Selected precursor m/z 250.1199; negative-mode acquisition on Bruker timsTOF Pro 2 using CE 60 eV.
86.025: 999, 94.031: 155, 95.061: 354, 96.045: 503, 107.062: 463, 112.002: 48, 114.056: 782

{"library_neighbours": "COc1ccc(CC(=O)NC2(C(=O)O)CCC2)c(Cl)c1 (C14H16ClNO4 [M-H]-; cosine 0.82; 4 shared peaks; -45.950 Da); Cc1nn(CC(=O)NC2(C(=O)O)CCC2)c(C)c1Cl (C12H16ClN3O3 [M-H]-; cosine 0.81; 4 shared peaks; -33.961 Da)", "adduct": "[M-H]-", "formula": "C12H17N3O3", "precursor_ion": "C12H16N3O3-", "fragments": "114.056 C5H8NO2-, 96.045 C5H6NO-, 86.025 C3H4NO2-", "smiles": "Cc1cc(C)n(CC(=O)NC2(C(=O)O)CCC2)n1"}
